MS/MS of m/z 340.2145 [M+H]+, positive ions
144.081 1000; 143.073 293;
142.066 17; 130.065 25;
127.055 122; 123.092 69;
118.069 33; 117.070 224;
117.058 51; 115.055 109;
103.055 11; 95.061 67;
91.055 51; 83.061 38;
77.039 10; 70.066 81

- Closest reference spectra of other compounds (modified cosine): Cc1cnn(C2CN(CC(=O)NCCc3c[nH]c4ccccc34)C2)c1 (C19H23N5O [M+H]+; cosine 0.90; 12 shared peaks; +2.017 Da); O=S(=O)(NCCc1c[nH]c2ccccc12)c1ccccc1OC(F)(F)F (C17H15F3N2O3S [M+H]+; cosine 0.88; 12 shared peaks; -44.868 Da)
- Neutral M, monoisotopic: 339.2059
- Give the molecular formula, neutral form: C19H25N5O
- Peaks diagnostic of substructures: 130.065 = indolylmethyl (quinolinium)
- What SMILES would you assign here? Cc1cnn(CC(C)NCC(=O)NCCc2c[nH]c3ccccc23)c1
- Which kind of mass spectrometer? Bruker timsTOF Pro 2
- Which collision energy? 60 eV
- CCS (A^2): 179.9
